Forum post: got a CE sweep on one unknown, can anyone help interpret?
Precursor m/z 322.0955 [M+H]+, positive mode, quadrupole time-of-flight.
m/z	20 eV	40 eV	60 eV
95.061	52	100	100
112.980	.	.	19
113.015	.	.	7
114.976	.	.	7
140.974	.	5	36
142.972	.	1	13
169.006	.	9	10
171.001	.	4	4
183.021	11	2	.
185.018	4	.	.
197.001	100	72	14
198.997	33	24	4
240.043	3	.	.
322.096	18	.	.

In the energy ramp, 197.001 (C9H6ClO3+) starts as the base peak and 95.061 (C5H7N2+) ends as it.
fragments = 197.001 C9H6ClO3+; 183.021 C9H8ClO2+; 140.974 C6H2ClO2+; 112.980 C5H2ClO+; 95.061 C5H7N2+
formula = C15H16ClN3O3
smiles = CN(Cc1cnn(C)c1)C(=O)c1cc(Cl)c2c(c1)OCCO2
